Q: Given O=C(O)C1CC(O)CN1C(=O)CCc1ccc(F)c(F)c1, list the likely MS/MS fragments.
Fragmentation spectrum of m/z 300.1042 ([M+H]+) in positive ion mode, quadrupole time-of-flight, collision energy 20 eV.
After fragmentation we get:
86.061,100 132.066,78 254.099,34 141.052,18 300.105,12 68.050,5
Ion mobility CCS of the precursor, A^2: 160.9
